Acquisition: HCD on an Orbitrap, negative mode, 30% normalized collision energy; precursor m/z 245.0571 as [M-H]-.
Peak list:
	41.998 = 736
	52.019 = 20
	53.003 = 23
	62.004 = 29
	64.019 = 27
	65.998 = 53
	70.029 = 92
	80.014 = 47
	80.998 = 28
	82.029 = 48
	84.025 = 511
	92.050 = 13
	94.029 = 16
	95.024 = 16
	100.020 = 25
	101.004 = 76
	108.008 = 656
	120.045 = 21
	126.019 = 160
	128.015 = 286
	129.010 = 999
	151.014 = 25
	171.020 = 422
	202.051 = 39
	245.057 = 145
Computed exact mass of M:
246.0652
Any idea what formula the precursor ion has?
C9H10FN2O5-
From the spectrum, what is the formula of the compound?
C9H11FN2O5
So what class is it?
5-deoxyribonucleosides
Predicted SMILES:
CC1OC(n2cc(F)c(=O)[nH]c2=O)C(O)C1O
Known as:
doxifluridine
